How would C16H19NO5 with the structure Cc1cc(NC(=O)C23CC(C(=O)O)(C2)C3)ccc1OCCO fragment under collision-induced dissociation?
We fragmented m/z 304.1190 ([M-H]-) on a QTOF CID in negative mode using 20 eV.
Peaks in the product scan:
**intense, > 30 %** 166.088 215.096 304.120
**moderate, 5–30 %** 121.053 200.072 214.089 260.093 260.130
**faint, ≤ 5 %** 136.077 148.040 172.089 259.086
